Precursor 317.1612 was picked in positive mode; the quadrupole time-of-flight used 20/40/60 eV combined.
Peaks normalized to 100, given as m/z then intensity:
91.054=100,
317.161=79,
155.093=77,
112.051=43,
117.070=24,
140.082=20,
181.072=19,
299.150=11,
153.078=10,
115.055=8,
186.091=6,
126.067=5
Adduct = [M+H]+
Precursor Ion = C16H21N4O3+
Diagnostic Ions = 91.054 = benzyl/tropylium
Formula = C16H20N4O3
Smiles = Cn1nc2n(c1=O)CCN(C(=O)C(O)CCc1ccccc1)C2
